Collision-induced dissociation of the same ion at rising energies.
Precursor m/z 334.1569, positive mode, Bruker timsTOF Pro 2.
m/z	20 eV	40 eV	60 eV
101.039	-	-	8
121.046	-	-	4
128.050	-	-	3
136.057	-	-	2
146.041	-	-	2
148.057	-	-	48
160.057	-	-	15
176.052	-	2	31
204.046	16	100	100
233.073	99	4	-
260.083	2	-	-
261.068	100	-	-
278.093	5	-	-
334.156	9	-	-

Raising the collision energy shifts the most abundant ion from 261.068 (C13H10FN2O3+) to 204.046 (C11H7FNO2+).
{"adduct": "[M+H]+", "formula": "C17H20FN3O3", "smiles": "Cc1cc(F)cc2c(=O)c(C(=O)NCC(=O)NC(C)(C)C)c[nH]c12"}
